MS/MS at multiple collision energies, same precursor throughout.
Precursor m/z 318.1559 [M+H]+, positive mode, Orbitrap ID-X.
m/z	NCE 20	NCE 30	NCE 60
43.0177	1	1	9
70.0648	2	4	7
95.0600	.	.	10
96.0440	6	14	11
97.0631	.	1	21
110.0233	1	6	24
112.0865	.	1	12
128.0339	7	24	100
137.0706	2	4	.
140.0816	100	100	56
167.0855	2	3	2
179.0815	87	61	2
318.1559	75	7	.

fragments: 179.0815 C9H11N2O2+, 140.0816 C6H10N3O+, 112.0865 C5H10N3+, 110.0233 C5H4NO2+, 97.0631 C4H7N3+, 96.0440 C5H6NO+
formula: C15H19N5O3
smiles: Cc1cc(C(=O)N2CCC(Oc3cncc(N(C)C)n3)C2)no1
